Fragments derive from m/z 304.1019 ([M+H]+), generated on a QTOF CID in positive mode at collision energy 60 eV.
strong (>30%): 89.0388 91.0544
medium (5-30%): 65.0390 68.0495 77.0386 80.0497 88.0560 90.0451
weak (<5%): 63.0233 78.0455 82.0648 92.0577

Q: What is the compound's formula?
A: C13H18FNO4S
Q: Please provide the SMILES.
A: COCc1cccc(S(=O)(=O)N2CC(F)CC2CO)c1
Q: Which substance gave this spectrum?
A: [(2S,4S)-4-fluoro-1-[3-(methoxymethyl)benzenesulfonyl]pyrrolidin-2-yl]methanol
